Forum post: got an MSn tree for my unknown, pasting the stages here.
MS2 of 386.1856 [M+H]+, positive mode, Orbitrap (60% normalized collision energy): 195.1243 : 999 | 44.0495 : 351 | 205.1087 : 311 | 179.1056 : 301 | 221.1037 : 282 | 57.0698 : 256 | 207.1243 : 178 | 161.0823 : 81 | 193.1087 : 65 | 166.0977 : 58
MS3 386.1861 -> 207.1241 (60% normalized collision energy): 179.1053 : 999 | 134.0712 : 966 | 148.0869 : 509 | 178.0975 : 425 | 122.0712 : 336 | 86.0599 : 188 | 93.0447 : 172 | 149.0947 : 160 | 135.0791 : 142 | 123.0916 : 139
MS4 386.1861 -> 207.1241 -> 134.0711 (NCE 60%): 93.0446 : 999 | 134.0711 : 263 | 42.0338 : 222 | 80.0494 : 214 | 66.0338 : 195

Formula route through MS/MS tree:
C16H28N5O4S+ -(C6H13NO3S)-> C10H15N4O+ -(C3H7NO)-> C7H8N3+
Question: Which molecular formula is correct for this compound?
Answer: C16H27N5O4S
Question: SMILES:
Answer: c1cc(N2CCOCC2)nc(CNC(=O)CN(C)S(=O)(=O)CCCC)n1
